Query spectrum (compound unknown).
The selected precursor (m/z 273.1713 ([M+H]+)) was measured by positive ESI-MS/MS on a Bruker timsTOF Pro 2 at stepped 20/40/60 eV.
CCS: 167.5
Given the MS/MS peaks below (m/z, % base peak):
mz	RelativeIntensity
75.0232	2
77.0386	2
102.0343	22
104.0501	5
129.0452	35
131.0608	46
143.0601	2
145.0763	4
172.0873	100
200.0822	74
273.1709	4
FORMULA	C15H20N4O
SMILES	CC(C)(C)NC(=O)CN(C)c1cnc2ccccc2n1
